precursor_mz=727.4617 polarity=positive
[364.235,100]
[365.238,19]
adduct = [2M+H]+
formula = C18H29N5O3
precursor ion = C36H59N10O6+
fragments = 364.235 C18H30N5O3+
instrument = Bruker timsTOF Pro 2
collision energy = 20 eV
ccs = 270.2
